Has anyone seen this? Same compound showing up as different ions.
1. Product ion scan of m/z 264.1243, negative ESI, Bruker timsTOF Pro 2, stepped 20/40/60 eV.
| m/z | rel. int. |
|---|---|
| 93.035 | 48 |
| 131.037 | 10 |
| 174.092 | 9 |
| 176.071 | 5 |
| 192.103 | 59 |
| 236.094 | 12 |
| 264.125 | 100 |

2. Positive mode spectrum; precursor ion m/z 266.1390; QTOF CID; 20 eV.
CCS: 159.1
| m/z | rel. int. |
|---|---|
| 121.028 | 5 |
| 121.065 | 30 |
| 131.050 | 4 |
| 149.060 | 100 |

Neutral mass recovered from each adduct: 265.1316 from 264.1243 as [M-H]-, 265.1317 from 266.1390 as [M+H]+.
1. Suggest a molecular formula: C14H19NO4
2. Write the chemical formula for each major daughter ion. from the [M-H]- precursor, 236.094 C12H14NO4-, 192.103 C11H14NO2-, 174.092 C11H12NO-, 131.037 C8H5NO-, 93.035 C6H5O-
3. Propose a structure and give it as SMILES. CCOc1ccccc1C(=O)NC(C(=O)O)C(C)C
